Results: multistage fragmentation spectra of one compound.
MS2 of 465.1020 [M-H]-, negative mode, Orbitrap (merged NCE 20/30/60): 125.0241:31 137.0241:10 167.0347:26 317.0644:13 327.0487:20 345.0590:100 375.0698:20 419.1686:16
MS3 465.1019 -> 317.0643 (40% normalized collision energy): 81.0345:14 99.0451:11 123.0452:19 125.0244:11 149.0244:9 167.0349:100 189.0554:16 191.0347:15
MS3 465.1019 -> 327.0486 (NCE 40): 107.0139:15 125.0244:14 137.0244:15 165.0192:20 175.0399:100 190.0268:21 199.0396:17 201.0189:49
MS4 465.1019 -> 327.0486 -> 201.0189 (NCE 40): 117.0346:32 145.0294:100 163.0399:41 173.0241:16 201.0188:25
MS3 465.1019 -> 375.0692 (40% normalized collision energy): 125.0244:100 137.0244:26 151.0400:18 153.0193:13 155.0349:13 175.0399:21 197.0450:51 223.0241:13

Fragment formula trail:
C21H21O12- -(C5H8O5)-> C16H13O7-
C21H21O12- -(C4H10O5)-> C17H11O7- -(C6H6O3)-> C11H5O4-
C21H21O12- -(C3H6O3)-> C18H15O9-
Question: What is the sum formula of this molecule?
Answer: C21H22O12
Question: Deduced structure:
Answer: C1(O)C(=O)c2c(cc(O)c(C3OC(CO)C(O)C(O)C3O)c2O)OC1c1ccc(O)c(O)c1
Question: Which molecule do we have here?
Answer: Ulmoside A
